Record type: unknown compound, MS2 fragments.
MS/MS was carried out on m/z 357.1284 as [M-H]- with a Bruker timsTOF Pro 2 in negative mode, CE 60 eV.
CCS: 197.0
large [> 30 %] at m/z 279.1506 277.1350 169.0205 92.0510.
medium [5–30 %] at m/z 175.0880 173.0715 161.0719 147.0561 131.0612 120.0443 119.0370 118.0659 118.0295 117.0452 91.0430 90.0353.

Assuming [M-H]-, subtracting the adduct gives 357.1284 + 1.0073 = 358.1357 Da for the neutral.
91 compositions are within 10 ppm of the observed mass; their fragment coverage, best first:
C19H22N2O3S +1.6 ppm, 100%
C15H21F2N4O2P -3.7 ppm, 100%
C14H23ClN6OS +4.0 ppm, 100%
Equal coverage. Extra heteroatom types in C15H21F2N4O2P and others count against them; C19H22N2O3S stands (+1.6 ppm, RDBE 10).
Proposed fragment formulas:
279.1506 C18H19N2O-, loss of CH2O2S
277.1350 C18H17N2O-, loss of CH4O2S
169.0205 C7H7NO2S-, loss of C12H14NO
131.0612 C8H7N2-, loss of C11H14O3S
119.0370 C7H5NO-, loss of C12H16NO2S
92.0510 C6H6N-, loss of C13H15NO3S
90.0353 C6H4N-, loss of C13H17NO3S
The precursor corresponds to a C19H22N2O3S species with structure CC1C(c2ccccc2)CCN1C(=O)c1ccc(NS(C)(=O)=O)cc1.
